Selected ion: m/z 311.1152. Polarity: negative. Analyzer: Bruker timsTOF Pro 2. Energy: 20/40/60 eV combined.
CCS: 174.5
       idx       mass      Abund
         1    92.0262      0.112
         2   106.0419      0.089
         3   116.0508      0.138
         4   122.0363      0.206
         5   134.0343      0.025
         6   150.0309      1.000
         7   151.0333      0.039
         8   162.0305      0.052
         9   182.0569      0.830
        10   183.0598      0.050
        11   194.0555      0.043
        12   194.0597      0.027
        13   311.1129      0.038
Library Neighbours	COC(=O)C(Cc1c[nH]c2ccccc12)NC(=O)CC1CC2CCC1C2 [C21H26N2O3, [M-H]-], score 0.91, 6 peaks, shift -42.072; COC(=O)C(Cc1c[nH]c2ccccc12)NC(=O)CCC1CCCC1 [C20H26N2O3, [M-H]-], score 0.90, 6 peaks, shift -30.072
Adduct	[M-H]-
Neutral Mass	312.1222
Formula	C16H16N4O3
Groups	ester, amide, methoxy, benzene ring, indole, pyrazole
Smiles	COC(=O)C(Cc1c[nH]c2ccccc12)NC(=O)c1cc[nH]n1
